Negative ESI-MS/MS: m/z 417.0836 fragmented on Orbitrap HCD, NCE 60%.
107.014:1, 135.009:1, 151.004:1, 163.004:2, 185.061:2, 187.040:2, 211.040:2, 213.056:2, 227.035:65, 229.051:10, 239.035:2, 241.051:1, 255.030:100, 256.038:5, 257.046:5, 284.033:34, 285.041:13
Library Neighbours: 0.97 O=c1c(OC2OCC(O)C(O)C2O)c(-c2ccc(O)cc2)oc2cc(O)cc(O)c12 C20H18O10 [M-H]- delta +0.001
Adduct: [M-H]-
Neutral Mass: 418.0900
Formula: C20H18O10
Rdbe: 12
Np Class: Shikimates and Phenylpropanoids; Flavonoids; Flavonols
Smiles: O=c1c(OC2OC(CO)C(O)C2O)c(-c2ccc(O)cc2)oc2cc(O)cc(O)c12
Name: Juglanin
Reported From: Rosa gallica, Polygonum aviculare, among others
